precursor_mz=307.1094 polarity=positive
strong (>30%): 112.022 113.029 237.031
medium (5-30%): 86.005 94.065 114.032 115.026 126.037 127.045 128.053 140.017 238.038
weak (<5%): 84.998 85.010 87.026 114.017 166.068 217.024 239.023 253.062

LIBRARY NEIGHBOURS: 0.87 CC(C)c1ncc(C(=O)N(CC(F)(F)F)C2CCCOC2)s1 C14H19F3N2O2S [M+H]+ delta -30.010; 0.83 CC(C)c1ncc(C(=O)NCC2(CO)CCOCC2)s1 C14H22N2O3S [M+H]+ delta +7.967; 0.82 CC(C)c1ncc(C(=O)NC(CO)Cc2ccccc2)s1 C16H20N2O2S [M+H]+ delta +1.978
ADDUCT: [M+H]+
NEUTRAL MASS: 306.1014
CANDIDATE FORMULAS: C9H19N6O2PS (-2.1 ppm), C13H17F3N2OS (+2.5 ppm), C10H19ClN6OS (-2.7 ppm), C15H18N2O3S (-5.5 ppm), C23H14O (-7.6 ppm); 54 CHNOPSFCl formulas within 10 ppm
FORMULA: C13H17F3N2OS
GROUPS: amide, thiazole, trifluoromethyl
SMILES: CC(C)c1ncc(C(=O)N(CC2CC2)CC(F)(F)F)s1
NAME: N-(cyclopropylmethyl)-2-(propan-2-yl)-N-(2,2,2-trifluoroethyl)-1,3-thiazole-5-carboxamide
INSTRUMENT: Bruker timsTOF Pro 2
COLLISION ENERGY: 60 eV
CCS: 167.8
